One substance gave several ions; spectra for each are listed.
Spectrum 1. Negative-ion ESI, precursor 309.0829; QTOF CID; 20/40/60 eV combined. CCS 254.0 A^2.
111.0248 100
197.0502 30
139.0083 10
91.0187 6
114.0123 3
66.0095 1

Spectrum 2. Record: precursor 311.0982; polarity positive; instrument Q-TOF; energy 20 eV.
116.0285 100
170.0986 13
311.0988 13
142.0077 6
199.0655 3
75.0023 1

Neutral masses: 310.0902 from 309.0829 as [M-H]-, 310.0909 from 311.0982 as [M+H]+.
{"formula": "C13H15FN4O2S", "fragments": "from the [M-H]- precursor, 197.0502 C7H9N4OS-; 139.0083 C4H3N4S-; 111.0248 C6H4FO-; 91.0187 C6H3O-", "smiles": "Cc1nnc(NC(=O)NCC(C)Oc2ccccc2F)s1"}
